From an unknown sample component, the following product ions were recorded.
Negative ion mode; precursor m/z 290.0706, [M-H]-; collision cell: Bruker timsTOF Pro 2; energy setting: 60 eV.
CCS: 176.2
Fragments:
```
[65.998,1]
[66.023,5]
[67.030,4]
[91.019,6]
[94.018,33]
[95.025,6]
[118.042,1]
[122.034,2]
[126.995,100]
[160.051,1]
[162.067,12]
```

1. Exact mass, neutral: 291.0775
2. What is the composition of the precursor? C14H13ClN3O2-
3. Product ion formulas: 162.067 C8H8N3O-, 126.995 C6H4ClO-, 95.025 C4H3N2O-, 91.019 C6H3O-, 67.030 C3H3N2-, 66.023 C3H2N2-
4. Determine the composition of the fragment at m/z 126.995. C6H4ClO-
5. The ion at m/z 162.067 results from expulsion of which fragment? C6H5ClO
6. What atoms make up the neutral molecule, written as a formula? C14H14ClN3O2
7. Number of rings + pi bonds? 9
8. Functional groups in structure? amide; benzene ring; pyrrolidine; pyrazole; aryl chloride
9. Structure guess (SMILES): O=C(c1cn[nH]c1)N1CCC(Oc2cccc(Cl)c2)C1
